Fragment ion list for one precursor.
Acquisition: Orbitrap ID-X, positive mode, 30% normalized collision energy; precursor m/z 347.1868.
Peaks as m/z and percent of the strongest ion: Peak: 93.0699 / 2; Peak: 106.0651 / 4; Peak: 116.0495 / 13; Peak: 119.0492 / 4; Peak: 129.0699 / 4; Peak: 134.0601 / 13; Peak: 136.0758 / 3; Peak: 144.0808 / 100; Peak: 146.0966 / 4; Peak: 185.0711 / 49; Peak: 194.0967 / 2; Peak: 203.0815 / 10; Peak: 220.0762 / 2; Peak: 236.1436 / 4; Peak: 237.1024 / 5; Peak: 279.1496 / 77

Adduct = [M+H]+
Formula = C21H22N4O
Smiles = CC(C)c1ccc(C=NNC(=O)c2cccc(Cn3cccn3)c2)cc1
